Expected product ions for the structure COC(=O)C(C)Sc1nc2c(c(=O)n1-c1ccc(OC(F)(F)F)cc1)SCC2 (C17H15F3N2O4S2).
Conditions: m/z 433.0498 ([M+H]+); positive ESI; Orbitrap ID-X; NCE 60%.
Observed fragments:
{"ms2": [[85.010, 22], [100.021, 34], [145.019, 23], [154.032, 100], [169.973, 55, "C6H4NOS2+"], [287.022, 22], [288.030, 37], [313.025, 31, "C13H8F3N2O2S+"]]}
